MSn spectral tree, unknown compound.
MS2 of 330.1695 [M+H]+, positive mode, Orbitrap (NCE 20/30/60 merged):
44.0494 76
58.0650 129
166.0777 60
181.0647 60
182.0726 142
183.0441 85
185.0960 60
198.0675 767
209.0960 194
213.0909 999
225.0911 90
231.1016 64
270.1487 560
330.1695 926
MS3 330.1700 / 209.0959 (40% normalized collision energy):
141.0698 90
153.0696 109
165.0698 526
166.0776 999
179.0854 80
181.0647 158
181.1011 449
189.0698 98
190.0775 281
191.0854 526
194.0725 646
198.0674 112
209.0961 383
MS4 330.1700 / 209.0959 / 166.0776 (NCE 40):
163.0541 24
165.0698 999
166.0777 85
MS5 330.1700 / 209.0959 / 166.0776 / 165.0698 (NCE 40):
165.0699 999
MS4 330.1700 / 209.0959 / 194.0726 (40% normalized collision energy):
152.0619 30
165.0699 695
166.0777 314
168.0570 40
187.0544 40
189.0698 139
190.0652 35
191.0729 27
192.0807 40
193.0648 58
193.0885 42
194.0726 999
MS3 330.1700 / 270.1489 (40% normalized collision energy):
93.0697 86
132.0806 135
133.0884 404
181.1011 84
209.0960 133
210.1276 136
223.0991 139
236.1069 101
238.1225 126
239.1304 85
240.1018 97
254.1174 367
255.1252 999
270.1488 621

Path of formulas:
C19H24NO4+, minus C4H11NO3 gives C15H13O+, minus C2H3O gives C13H10+, minus H gives C13H9+
C19H24NO4+, minus C4H11NO3 gives C15H13O+, minus CH3 gives C14H10O+
C19H24NO4+, minus C2H4O2 gives C17H20NO2+
- Proposed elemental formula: C19H23NO4
- Chemical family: Alkaloids and derivatives / Amaryllidaceae alkaloids
- Metabolite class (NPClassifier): Alkaloids > Tyrosine alkaloids
- Title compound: O-Acetylgalanthamine
- Assigned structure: COc1ccc2c3c1OC1CC(OC(C)=O)C=CC31CCN(C)C2
